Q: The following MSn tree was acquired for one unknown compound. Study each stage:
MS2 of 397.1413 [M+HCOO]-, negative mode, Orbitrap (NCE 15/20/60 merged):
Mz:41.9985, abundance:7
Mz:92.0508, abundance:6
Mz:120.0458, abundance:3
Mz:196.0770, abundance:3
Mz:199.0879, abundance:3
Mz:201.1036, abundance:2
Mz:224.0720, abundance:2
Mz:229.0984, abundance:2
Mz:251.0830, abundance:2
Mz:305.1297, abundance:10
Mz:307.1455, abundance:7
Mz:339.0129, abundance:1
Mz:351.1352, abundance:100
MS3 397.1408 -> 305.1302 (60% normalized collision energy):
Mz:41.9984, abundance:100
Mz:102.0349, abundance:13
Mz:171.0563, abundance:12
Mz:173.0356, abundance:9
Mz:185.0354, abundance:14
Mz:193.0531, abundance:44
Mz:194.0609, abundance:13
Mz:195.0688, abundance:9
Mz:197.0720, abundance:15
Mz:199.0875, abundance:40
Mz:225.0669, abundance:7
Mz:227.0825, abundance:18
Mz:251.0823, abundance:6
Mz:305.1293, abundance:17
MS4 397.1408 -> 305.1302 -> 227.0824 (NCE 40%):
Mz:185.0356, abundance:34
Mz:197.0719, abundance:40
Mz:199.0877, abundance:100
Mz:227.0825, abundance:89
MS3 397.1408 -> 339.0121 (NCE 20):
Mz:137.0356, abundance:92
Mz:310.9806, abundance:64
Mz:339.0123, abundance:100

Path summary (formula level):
C21H21N2O6- -(C2H4O4)-> C19H17N2O2-
- State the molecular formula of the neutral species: C20H20N2O4
- 2D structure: c1ccc(C(=O)Nc2cccc(C(=O)N3CCCCC3)c2)cc1C(=O)O
